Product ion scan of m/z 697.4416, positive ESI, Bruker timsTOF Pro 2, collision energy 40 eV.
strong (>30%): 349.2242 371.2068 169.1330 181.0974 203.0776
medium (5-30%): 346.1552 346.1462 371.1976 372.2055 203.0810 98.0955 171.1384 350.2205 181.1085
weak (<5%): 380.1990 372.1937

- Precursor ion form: [2M+H]+
- Neutral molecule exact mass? 348.2161
- Formula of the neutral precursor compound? C18H28N4O3
- RDB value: 7
- Suggested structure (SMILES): CCNC(=O)NC1CCC(OC(=O)c2nc(C)n3c2CCCC3)CC1
